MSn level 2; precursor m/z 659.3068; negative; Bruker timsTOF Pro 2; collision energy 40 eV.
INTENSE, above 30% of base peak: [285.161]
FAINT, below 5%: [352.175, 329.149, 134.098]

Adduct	[2M-H]-
Formula	C18H22N2O4
Groups	carboxylic acid; amide; benzene ring
Smiles	Cc1noc(C)c1CCC(=O)Nc1ccc(C(C)(C)C(=O)O)cc1
